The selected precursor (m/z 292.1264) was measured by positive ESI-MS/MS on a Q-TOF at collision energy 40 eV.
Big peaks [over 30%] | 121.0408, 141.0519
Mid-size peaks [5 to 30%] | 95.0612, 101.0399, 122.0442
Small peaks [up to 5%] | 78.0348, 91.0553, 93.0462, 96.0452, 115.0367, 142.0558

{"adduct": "[M+H]+", "candidate_formulas": "C10H13N9O2 (-0.3 ppm), C7H17ClF3N7 (+1.8 ppm), C15H15F2N3O (+2.8 ppm), C8H18N7O3P (-6.0 ppm), C8H12F3N9 (+8.1 ppm); 24 CHNOPSFCl formulas within 10 ppm", "formula": "C15H15F2N3O", "precursor_ion": "C15H16F2N3O+", "groups": "urea, benzene ring, pyridine, aryl fluoride", "smiles": "CC(c1ccc(F)c(F)c1)N(C)C(=O)Nc1ccncc1"}
